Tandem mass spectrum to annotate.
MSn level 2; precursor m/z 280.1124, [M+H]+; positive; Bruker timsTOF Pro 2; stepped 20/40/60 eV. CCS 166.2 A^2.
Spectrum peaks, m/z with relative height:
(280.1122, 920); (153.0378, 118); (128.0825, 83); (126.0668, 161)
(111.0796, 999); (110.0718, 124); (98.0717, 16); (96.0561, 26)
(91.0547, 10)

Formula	C13H17N3O2S
Smiles	Cc1ccc(S(=O)(=O)Cc2nnc(C)n2C)cc1C
